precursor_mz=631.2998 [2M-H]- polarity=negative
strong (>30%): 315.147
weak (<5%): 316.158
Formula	C16H20N4O3
Fragments	315.147 C16H19N4O3-
Instrument	Bruker timsTOF Pro 2
Collision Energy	40 eV
Ccs	243.3
